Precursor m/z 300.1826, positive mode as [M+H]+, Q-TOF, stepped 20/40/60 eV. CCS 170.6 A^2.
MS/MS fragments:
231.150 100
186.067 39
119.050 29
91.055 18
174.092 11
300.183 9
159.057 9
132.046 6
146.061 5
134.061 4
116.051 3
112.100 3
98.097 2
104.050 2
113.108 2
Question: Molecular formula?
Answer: C16H21N5O
Question: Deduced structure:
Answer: CC1CN(C(=O)c2ccccc2Cn2cncn2)CC(C)N1
Question: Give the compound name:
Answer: 3,5-dimethyl-1-{2-[(1H-1,2,4-triazol-1-yl)methyl]benzoyl}piperazine
